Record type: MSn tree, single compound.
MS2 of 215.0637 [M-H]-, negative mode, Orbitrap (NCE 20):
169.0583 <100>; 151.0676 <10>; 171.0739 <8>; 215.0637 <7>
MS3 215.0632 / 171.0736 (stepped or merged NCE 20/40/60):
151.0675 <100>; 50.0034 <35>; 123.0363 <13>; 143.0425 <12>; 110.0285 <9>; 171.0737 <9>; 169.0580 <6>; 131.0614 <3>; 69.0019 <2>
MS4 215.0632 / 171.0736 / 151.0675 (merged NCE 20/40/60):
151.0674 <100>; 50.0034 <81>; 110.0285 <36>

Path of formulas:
C9H9F2N2O2-, minus CO2 gives C8H9F2N2-, minus FH gives C8H8FN2-
formula: C9H10F2N2O2
smiles: O=C(O)c1c(C(F)F)nc2n1CCCC2
